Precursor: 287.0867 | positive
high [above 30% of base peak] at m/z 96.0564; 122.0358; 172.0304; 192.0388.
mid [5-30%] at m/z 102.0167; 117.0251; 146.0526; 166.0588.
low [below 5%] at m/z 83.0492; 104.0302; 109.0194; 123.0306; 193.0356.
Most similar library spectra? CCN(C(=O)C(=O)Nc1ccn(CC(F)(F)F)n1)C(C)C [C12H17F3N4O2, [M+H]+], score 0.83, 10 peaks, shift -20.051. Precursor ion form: [M+H]+. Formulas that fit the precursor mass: C12H13ClF2N4 (-0.9 ppm), C10H9F3N6O (+1.5 ppm), C14H13F3O3 (-7.9 ppm); 43 CHNOPSFCl formulas within 10 ppm. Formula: C10H9F3N6O. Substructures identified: urea, pyrazole, trifluoromethyl. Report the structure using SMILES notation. O=C(Nc1cccnn1)Nc1ccn(CC(F)(F)F)n1. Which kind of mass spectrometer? Bruker timsTOF Pro 2. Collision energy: 40 eV. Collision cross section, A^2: 154.8.
